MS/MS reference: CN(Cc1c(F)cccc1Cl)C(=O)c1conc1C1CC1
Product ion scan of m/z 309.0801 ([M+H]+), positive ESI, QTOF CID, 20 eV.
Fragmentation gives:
m/z = 108.0454 136.0400 143.0066 174.0490 252.0587 309.0809
Relative intensity = 22.6 100.0 52.9 4.6 2.0 61.0
ion = - [C7H6NO2+] [C7H5ClF+] [C8H10ClFN+] - [C15H15ClFN2O2+]
